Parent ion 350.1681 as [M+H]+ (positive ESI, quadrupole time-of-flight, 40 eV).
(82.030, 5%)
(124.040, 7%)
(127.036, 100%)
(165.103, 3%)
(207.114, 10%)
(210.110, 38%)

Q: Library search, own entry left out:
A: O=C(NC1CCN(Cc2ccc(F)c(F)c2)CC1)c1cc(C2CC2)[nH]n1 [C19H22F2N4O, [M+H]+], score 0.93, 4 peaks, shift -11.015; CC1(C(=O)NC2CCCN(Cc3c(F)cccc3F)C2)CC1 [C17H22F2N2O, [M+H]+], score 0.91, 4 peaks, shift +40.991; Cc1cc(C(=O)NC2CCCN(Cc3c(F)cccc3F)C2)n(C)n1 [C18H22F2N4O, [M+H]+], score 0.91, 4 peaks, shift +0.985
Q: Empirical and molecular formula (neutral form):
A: C18H21F2N3O2
Q: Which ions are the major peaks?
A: 210.110 C12H14F2N+, 207.114 C11H15N2O2+, 127.036 C7H5F2+, 124.040 C6H6NO2+
Q: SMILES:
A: Cc1noc(C)c1C(=O)NC1CCCN(Cc2c(F)cccc2F)C1
